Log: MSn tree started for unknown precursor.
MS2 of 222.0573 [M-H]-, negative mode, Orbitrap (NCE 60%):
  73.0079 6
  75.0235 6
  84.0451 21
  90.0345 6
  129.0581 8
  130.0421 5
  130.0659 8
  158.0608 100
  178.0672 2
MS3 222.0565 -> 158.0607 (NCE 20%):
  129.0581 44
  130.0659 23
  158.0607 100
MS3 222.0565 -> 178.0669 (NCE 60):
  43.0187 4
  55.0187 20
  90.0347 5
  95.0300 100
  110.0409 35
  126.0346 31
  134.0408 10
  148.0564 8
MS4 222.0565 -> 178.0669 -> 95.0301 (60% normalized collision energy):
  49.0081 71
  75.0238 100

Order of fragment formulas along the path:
C11H9FNO3- -(CHFO2)-> C10H8NO-
C11H9FNO3- -(CO2)-> C10H9FNO- -(C4H5NO)-> C6H4F-
FORMULA	C11H10FNO3
SMILES	O=C(O)c1cc(N2CCCC2=O)ccc1F
